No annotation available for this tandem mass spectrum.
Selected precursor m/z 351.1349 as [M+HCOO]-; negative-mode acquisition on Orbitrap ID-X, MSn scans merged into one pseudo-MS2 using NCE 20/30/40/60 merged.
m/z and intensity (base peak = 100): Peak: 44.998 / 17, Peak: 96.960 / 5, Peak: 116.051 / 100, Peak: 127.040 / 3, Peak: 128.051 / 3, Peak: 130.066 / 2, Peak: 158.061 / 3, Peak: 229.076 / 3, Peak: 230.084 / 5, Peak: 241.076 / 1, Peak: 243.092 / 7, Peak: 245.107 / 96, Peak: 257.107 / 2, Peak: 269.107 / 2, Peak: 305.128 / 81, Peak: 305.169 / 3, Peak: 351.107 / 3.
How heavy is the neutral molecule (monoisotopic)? 306.1368
Ion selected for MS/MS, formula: C20H19N2O4-
Can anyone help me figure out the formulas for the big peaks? 305.128 C19H17N2O2-, 245.107 C17H13N2-, 116.051 C8H6N-
m/z 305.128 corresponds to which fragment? C19H17N2O2-
NEUTRAL_LOSSES: CH2O2 (formic acid from the adduct) to 305.128
Candidate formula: C19H18N2O2
How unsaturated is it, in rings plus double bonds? 12
Which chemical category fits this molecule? Organoheterocyclic compounds > Indoles and derivatives > Indoles
Structural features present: alcohol, benzene ring, indole
Can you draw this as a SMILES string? OCC(O)C(c1c[nH]c2ccccc12)c1c[nH]c2ccccc12
Name: Fusarindole B
